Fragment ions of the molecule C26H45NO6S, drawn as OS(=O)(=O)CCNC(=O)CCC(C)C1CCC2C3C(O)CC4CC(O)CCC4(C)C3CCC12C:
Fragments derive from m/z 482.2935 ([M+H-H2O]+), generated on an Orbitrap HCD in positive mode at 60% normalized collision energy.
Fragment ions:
55.0539; 0.19
67.0537; 0.18
79.0538; 0.18
81.0693; 0.29
93.0693; 0.34
95.0849; 0.32
105.0692; 0.24
107.0850; 0.37
109.1005; 0.18
119.0850; 0.37
121.1005; 0.31
126.0213; 1.00
133.1007; 0.29
145.1008; 0.21
147.1161; 0.20
159.1162; 0.20
